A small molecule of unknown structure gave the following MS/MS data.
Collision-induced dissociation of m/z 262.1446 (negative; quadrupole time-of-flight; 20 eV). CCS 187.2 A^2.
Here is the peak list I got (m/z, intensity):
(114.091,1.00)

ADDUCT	[M-H]-
NEUTRAL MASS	263.1521
PRECURSOR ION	C15H20NO3-
FRAGMENTS	114.091 C6H12NO-
FORMULA	C15H21NO3
RDBE	6
GROUPS	carboxylic acid, amide, benzene ring
SMILES	CC(C)(C)CC(=O)NCc1ccc(CC(=O)O)cc1
